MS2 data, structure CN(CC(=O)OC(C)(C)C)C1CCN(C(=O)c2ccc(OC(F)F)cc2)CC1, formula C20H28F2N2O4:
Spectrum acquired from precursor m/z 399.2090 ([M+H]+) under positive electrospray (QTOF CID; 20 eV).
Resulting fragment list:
171.0259 (6) "C8H5F2O2+"
254.0995 (20) "C13H14F2NO2+"
343.1484 (100) "C16H21F2N2O4+"
